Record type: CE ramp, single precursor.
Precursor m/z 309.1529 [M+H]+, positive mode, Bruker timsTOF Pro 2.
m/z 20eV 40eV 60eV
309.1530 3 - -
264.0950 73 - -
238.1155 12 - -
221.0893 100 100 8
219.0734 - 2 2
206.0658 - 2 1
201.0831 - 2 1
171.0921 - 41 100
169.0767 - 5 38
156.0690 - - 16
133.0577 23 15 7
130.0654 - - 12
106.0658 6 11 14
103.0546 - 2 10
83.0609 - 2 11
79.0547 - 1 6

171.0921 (C11H11N2+) becomes the base peak at high energy, while 221.0893 (C12H11F2N2+) holds that role at low energy.
{"fragments": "264.0950 C13H12F2N3O+, 238.1155 C12H14F2N3+, 221.0893 C12H11F2N2+, 171.0921 C11H11N2+, 133.0577 C5H7F2N2+, 130.0654 C9H8N+, 103.0546 C8H7+, 83.0609 C4H7N2+", "formula": "C15H18F2N4O", "smiles": "CCNC(=O)NC(Cc1nccn1C(F)F)c1ccccc1"}
